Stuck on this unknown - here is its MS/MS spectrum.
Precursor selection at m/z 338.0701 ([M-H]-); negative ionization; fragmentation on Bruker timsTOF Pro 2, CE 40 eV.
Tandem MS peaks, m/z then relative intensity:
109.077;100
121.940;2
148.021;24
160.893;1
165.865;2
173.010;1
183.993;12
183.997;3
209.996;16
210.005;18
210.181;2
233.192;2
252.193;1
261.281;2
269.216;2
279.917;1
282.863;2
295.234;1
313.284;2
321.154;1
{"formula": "C15H15ClFN3O3", "smiles": "CCCn1cc(C(=O)NC(C(=O)O)c2ccc(Cl)c(F)c2)cn1"}
